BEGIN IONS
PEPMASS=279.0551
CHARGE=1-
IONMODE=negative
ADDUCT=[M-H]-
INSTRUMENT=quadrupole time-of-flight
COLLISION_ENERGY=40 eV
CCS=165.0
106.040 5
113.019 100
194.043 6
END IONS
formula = C11H12N4O3S
precursor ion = C11H11N4O3S-
smiles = CCc1cc(C(=O)NCc2nc(C(=O)O)cs2)n[nH]1
